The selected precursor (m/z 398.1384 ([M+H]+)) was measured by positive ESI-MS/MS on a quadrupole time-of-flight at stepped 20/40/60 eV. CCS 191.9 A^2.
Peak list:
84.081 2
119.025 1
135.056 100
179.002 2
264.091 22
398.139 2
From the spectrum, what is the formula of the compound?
C20H20ClN5O2
Putative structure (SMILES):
Cc1cc(NC(=O)N2CCCC(c3nc(-c4ccc(Cl)cc4)no3)C2)ccn1
Record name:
3-[3-(4-chlorophenyl)-1,2,4-oxadiazol-5-yl]-N-(2-methylpyridin-4-yl)piperidine-1-carboxamide
